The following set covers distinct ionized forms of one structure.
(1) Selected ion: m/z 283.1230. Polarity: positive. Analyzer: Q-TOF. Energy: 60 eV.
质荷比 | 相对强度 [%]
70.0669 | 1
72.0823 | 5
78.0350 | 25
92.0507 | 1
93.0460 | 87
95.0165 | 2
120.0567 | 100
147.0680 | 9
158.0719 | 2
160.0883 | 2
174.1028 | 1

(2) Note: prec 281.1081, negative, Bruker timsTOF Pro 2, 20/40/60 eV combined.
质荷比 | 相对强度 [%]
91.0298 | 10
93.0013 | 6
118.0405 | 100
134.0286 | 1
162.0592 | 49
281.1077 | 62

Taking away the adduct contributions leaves 282.1157 from 283.1230 as [M+H]+; 282.1154 from 281.1081 as [M-H]-.
FORMULA: C12H18N4O2S
FRAGMENTS: from the [M-H]- precursor, 162.0592 C6H12NO2S-, 118.0405 C6H4N3-, 93.0013 C2H5O2S-
SMILES: CCS(=O)(=O)NC(c1nnc2ccccn12)C(C)C
